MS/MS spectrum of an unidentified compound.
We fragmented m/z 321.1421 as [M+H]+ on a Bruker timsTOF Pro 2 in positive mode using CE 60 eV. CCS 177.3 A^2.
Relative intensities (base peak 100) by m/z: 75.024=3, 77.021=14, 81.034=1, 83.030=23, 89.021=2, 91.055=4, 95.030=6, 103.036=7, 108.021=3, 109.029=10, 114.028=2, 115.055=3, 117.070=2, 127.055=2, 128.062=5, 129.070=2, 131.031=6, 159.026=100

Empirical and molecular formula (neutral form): C17H18F2N2O2. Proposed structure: Cc1cc(C(F)F)oc1C(=O)N1CC(N)C(c2ccccc2)C1.
